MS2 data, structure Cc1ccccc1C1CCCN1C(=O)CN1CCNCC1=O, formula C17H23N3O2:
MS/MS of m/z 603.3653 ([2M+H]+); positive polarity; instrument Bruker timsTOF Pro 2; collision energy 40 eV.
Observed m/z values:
85.0767 4
113.0719 6
141.0663 100
162.1286 34
302.1865 47
